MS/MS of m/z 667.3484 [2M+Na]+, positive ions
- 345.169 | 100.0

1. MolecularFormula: C19H22N4O
2. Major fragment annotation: 345.169 C19H22N4NaO+
3. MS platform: Bruker timsTOF Pro 2
4. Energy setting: stepped 20/40/60 eV
5. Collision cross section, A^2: 266.8
